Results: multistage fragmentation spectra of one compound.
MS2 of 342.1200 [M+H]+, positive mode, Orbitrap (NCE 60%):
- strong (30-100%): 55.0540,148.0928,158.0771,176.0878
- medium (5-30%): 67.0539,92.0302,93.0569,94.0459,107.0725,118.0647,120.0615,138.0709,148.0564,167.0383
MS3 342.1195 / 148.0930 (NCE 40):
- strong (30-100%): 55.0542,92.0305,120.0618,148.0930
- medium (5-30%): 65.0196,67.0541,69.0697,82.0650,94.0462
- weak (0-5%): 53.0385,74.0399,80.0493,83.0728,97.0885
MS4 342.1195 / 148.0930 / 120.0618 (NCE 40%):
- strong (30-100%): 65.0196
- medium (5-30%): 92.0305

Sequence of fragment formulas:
C14H18F2N5OS+, minus C7H6N4OS gives C7H12F2N+, minus C2H4 gives C5H8F2N+
1. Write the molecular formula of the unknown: C14H17F2N5OS
2. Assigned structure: O=C(Nc1cn[nH]c1-c1nccs1)C1CCN(CC(F)F)CC1
